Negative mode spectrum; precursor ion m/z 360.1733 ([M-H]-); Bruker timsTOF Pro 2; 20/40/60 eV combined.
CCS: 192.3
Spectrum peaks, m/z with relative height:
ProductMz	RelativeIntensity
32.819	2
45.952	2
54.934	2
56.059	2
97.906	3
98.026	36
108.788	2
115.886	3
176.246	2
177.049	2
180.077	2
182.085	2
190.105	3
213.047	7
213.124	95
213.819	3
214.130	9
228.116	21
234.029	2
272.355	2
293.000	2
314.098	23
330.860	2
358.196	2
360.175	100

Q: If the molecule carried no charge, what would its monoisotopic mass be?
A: 361.1802
Q: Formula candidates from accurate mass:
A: C12H24FN9OS (-0.8 ppm), C21H28ClNO2 (-0.8 ppm), C10H26F2N7O3P (+0.8 ppm), C19H24FN3O3 (+1.1 ppm), C11H29ClFN7OS (-5.8 ppm); 56 CHNOPSFCl formulas within 10 ppm
Q: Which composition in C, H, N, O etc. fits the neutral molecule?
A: C19H24FN3O3
Q: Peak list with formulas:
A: 213.124 C10H17N2O3-, 213.047 C12H6FN2O-
Q: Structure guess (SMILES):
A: CC(=O)NC(Cc1c[nH]c2cc(F)ccc12)C(=O)N1CCC(O)C(C)C1
Q: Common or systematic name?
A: N-[3-(6-fluoro-1H-indol-3-yl)-1-(4-hydroxy-3-methylpiperidin-1-yl)-1-oxopropan-2-yl]acetamide
